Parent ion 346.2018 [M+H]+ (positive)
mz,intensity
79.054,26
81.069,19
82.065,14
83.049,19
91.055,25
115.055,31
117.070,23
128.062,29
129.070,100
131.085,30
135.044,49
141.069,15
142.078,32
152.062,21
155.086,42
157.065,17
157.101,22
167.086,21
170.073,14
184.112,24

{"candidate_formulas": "C11H29FN5O4P (+1.2 ppm), C15H30F3NO2S (-1.2 ppm), C20H27NO4 (+1.5 ppm), C12H28FN3O7 (+9.8 ppm); 28 CHNOPSFCl formulas within 10 ppm", "formula": "C20H27NO4", "rdbe": "8", "groups": "carboxylic acid, amide, benzene ring, piperidine", "smiles": "O=C(O)c1ccccc1CC1CCN(C(=O)CCC2CCOC2)CC1", "instrument": "Bruker timsTOF Pro 2", "collision_energy": "60 eV", "ccs": "186.4"}
